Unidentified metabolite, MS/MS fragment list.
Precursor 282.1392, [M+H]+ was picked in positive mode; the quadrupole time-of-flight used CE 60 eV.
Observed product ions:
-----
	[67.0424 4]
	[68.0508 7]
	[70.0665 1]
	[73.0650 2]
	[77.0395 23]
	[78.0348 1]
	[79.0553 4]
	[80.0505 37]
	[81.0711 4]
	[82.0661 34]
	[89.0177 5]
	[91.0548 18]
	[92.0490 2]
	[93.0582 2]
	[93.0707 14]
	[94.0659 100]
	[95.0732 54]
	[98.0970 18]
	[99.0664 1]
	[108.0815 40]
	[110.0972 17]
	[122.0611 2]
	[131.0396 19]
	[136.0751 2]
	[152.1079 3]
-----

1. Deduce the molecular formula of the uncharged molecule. C12H19N5OS
2. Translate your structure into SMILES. CC(Sc1nnc(N)n1C)c1ncc(C(C)(C)C)o1
